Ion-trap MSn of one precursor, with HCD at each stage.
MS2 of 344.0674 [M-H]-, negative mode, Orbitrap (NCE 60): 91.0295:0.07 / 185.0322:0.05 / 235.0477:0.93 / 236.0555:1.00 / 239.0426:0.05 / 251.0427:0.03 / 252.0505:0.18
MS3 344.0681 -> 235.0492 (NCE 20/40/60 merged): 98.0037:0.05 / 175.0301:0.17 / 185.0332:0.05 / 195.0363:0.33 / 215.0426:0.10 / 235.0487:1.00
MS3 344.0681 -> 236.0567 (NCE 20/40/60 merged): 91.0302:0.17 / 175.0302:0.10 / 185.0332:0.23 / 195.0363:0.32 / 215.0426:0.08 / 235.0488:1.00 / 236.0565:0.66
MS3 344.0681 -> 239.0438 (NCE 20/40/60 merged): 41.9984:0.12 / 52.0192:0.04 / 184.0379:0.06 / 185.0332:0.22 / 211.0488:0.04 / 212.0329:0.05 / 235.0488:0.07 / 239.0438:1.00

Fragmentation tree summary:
C14H13F3N3O2S- -(C2H7NO2S)-> C12H6F3N2-
1. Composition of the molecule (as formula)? C14H14F3N3O2S
2. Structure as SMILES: CN(C)S(=O)(=O)c1ccc(Nc2cccc(C(F)(F)F)c2)nc1
